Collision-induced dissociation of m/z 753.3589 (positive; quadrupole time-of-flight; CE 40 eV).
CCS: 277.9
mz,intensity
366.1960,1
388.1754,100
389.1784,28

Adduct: [2M+Na]+
What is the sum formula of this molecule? C20H23N5O2
